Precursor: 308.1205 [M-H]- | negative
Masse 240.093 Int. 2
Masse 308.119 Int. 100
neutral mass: 309.1277
formula: C18H16FN3O
smiles: Cc1ccn2c(NC(=O)C3CC3)c(-c3ccc(F)cc3)nc2c1
instrument: Orbitrap ID-X
collision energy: 20% (normalized)
